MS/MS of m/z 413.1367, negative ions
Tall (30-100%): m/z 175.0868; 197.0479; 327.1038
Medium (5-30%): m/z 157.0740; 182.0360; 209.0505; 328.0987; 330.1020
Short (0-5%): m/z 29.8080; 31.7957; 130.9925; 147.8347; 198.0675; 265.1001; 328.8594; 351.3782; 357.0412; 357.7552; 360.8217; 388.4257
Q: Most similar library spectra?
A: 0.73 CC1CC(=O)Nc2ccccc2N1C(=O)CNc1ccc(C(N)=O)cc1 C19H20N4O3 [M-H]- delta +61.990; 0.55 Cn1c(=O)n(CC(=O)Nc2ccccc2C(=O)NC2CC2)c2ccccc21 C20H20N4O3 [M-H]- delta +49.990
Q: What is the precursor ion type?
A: [M-H]-
Q: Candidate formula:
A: C21H23ClN4O3
Q: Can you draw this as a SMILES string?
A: CCNC(=O)c1ccc(Cl)cc1NCC(=O)N1c2ccccc2NC(=O)CC1C
Q: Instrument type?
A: Bruker timsTOF Pro 2
Q: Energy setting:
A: 40 eV
Q: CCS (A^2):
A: 196.1
